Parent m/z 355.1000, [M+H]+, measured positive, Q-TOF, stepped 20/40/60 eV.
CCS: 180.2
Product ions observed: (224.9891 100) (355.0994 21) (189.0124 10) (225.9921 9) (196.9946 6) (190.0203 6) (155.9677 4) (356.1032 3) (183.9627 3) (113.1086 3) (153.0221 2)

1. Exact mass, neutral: 354.0917
2. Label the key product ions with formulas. 224.9891 C9H6ClN2OS+; 196.9946 C8H6ClN2S+; 189.0124 C9H5N2OS+
3. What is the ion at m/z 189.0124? C9H5N2OS+
4. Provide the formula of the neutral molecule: C15H19ClN4O2S
5. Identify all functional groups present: amide, alcohol, tertiary amine, piperazine, thiophene, pyrazole, aryl chloride
6. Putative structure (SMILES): Cn1cc(C(=O)N2CCN(CCO)CC2)c(-c2ccc(Cl)s2)n1
7. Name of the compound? 2-{4-[3-(5-chlorothiophen-2-yl)-1-methyl-1H-pyrazole-4-carbonyl]piperazin-1-yl}ethan-1-ol
